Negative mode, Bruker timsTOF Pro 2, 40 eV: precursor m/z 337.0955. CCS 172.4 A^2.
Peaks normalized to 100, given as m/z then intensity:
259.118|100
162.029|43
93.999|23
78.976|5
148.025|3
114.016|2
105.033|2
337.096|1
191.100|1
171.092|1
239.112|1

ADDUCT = [M-H]-
FORMULA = C12H17F3N4O2S
SMILES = CS(=O)(=O)NC1CCCC1CNc1ccc(C(F)(F)F)nn1
